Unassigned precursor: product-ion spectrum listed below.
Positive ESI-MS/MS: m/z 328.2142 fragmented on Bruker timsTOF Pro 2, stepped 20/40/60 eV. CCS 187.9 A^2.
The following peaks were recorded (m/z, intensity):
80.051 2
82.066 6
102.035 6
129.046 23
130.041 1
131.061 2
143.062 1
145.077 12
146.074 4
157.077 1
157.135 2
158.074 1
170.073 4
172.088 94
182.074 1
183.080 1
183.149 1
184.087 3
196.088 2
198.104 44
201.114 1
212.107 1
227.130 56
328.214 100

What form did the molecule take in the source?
[M+H]+
Molecule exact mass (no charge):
327.2059
Annotate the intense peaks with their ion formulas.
227.130 C13H15N4+, 198.104 C12H12N3+, 172.088 C10H10N3+, 129.046 C8H5N2+, 82.066 C5H8N+
Formula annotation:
C18H25N5O
Note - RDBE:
9
Best-matching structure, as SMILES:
CCC(C)NC(=O)CN1CCN(c2cnc3ccccc3n2)CC1
